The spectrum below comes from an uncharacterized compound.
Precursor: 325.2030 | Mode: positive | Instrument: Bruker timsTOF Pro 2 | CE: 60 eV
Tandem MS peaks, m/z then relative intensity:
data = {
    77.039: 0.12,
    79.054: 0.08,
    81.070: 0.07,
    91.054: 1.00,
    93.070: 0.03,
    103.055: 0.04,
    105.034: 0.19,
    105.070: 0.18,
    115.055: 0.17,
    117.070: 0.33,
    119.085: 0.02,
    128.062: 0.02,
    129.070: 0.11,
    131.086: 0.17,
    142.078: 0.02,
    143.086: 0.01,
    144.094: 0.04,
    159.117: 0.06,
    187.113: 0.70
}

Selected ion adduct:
[M+H]+
Q: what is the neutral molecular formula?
C19H24N4O
Substructure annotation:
amide; benzene ring
Tentative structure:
Cc1nnc2n1CCN(C(=O)c1ccc(C3CCCCC3)cc1)C2
